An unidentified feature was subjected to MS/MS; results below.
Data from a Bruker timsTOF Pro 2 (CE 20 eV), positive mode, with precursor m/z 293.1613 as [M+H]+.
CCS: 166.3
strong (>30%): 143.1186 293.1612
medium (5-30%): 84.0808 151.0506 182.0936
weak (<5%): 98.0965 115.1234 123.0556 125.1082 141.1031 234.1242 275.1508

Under [M+H]+, neutral M equals 293.1613 - 1.0073 = 292.1540 Da.
Formula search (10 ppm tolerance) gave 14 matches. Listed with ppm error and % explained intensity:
C14H20N4O3 +1.7 ppm, 94%
C11H21FN4O4 -2.3 ppm, 80%
C9H21ClN8O +4.6 ppm, 82%
C8H21N8O2P +5.2 ppm, 85%
The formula C14H20N4O3 best accounts for the observed fragments, at +1.7 ppm and RDBE 7.
Candidate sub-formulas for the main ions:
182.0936 C8H12N3O2+, loss of C6H9NO
151.0506 C7H7N2O2+, loss of C7H14N2O
143.1186 C7H15N2O+, loss of C7H6N2O2
123.0556 C6H7N2O+, loss of C8H14N2O2
84.0808 C5H10N+, loss of C9H11N3O3
Structural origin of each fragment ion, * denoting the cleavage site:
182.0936 *N(C)C(=O)c1nc(C)c(C)[nH]c1=O
151.0506 *C(=O)c1nc(C)c(C)[nH]c1=O
143.1186 *N(C)C1CCCCNC1=O
123.0556 *c1nc(C)c(C)[nH]c1=O
Our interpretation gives N,5,6-trimethyl-3-oxo-N-(2-oxoazepan-3-yl)-3,4-dihydropyrazine-2-carboxamide (C14H20N4O3): Cc1nc(C(=O)N(C)C2CCCCNC2=O)c(=O)[nH]c1C
